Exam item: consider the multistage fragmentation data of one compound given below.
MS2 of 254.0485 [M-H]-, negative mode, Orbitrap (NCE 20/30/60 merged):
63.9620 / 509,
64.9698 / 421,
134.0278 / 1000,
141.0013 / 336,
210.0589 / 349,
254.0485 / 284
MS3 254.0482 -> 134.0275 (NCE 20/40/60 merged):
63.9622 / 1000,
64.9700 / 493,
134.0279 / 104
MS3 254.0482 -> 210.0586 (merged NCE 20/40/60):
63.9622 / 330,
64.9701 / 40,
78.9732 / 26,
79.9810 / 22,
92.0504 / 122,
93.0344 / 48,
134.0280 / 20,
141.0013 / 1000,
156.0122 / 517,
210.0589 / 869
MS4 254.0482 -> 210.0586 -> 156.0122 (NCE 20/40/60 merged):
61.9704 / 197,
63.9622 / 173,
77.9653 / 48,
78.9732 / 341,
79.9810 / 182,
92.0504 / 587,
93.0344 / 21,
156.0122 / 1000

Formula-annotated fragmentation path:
C11H12NO4S- -(C7H4O2)-> C4H8NO2S-
C11H12NO4S- -(CO2)-> C10H12NO2S- -(C4H6)-> C6H6NO2S-
formula	C11H13NO4S
smiles	O=C(O)c1cccc(S(=O)(=O)N2CCCC2)c1
